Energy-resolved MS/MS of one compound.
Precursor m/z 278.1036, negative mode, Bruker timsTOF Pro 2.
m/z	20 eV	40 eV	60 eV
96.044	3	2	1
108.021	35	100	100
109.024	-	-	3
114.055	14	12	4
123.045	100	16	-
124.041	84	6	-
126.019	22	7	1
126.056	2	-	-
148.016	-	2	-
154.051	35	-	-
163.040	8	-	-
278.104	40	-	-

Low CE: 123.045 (C7H7O2-) most intense. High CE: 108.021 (C6H4O2-) most intense.
Selected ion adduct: [M-H]-
Assigned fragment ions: 154.051 C7H8NO3-; 126.019 C5H4NO3-; 124.041 C6H6NO2-; 123.045 C7H7O2-; 114.055 C5H8NO2-; 108.021 C6H4O2-
MolecularFormula: C14H17NO5
Proposed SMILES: COc1ccccc1OCC(=O)NC1(C(=O)O)CCC1
